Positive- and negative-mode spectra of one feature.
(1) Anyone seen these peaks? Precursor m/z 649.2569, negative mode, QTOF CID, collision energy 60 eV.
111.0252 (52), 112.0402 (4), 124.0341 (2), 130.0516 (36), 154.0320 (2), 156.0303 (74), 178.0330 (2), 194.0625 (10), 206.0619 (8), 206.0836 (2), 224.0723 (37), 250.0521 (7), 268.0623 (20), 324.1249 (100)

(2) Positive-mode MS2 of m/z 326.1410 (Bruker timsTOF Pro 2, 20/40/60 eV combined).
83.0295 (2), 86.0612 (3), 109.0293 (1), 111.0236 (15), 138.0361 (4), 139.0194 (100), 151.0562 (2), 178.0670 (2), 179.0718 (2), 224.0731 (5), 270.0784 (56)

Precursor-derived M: 325.1321 from 649.2569 as [2M-H]-, 325.1337 from 326.1410 as [M+H]+.
formula	C16H20FNO5
fragments	from the [2M-H]- precursor, 324.1249 C16H19FNO5-, 224.0723 C11H11FNO3-, 156.0303 C6H6NO4-, 130.0516 C5H8NO3-, 111.0252 C6H4FO-
smiles	CC(C)(C)OC(=O)C1(NC(=O)c2ccc(O)c(F)c2)CCOC1
name	tert-butyl 3-(3-fluoro-4-hydroxybenzamido)oxolane-3-carboxylate
